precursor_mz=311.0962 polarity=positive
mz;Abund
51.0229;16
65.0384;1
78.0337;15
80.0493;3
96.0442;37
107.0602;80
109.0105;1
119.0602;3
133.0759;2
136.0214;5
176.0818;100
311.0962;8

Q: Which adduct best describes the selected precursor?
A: [M+H]+
Q: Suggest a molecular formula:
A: C16H14N4OS
Q: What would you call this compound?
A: N-[1-(pyridin-2-yl)azetidin-3-yl]-1,3-benzothiazole-2-carboxamide
Q: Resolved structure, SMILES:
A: O=C(NC1CN(c2ccccn2)C1)c1nc2ccccc2s1
Q: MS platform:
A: Orbitrap ID-X, MSn scans merged into one pseudo-MS2
Q: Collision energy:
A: merged NCE 20/30/40/60
